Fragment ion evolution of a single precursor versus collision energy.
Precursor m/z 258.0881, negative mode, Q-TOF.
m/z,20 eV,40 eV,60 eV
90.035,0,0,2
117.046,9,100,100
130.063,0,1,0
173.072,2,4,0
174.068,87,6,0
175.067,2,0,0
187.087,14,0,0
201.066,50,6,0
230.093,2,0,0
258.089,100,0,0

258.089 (C13H12N3O3-) rules the low-energy spectrum, and 117.046 (C7H5N2-) rules the high-energy one.
{"adduct": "[M-H]-", "formula": "C13H13N3O3", "smiles": "Cc1nnc(-c2cccc(NC(=O)C3(O)CC3)c2)o1"}
